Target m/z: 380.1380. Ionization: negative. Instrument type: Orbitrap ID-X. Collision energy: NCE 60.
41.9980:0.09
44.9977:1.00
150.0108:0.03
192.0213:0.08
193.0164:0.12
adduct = [M+HCOO]-
formula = C17H22ClN3O2
fragments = 192.0213 C10H7ClNO-; 41.9980 CNO-
diagnostic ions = 41.9980 = cyanate
smiles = CC1CCCN(C(=O)NC2CC(=O)N(c3ccc(Cl)cc3)C2)C1
